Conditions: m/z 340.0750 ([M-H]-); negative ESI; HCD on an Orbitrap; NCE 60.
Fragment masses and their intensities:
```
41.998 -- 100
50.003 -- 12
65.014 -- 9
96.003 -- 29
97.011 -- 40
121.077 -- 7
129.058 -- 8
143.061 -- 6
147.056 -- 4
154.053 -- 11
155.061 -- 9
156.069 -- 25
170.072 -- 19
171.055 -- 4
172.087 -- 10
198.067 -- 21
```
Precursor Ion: C17H14N3O3S-
Formula: C17H15N3O3S
Rdbe: 12
Groups: carboxylic acid, amide, benzene ring, thiophene, pyrazole
Smiles: O=C(Cc1cccs1)NCc1cccc(-n2ccc(C(=O)O)n2)c1
